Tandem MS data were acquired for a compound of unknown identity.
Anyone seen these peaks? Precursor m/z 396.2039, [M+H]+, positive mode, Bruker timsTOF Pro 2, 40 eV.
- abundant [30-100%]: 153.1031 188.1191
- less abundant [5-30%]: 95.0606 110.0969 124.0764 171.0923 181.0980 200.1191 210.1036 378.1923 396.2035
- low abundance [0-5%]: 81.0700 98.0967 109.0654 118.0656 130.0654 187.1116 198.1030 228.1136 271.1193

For [M+H]+ the neutral molecule weighs 396.2039 - 1.0073 = 395.1966.
A 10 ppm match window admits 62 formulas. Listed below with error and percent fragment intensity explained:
C19H30N3O4P -1.9 ppm, 98%
C21H25N5O3 +2.2 ppm, 100%
C16H26ClN9O +4.4 ppm, 98%
C15H26N9O2P +4.8 ppm, 100%
Result: C21H25N5O3 (+2.2 ppm, RDBE 12). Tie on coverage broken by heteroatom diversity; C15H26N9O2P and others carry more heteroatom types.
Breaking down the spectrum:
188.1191 C11H14N3+, loss of C10H12N2O3
181.0980 C9H13N2O2+, loss of C12H13N3O
171.0923 C11H11N2+, loss of C10H15N3O3
153.1031 C8H13N2O+, loss of C13H13N3O2
110.0969 C7H12N+, loss of C14H14N4O3
What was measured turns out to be Cc1nn(-c2ccccc2)c(C)c1NC(=O)CN1C(=O)NC2(CCCCC2)C1=O, i.e. C21H25N5O3.
